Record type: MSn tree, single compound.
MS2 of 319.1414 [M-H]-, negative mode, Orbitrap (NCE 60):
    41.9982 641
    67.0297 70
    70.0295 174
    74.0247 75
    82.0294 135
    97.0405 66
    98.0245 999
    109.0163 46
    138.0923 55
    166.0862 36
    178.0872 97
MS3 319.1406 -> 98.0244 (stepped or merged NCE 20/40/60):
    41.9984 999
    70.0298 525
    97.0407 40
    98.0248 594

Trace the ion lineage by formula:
C15H19N4O4- -(C11H15N3O2)-> C4H4NO2-
Predicted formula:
C15H20N4O4
Compound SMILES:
O=C(O)Cn1cc(NC(=O)C2CC(=O)N(C3CCCC3)C2)cn1
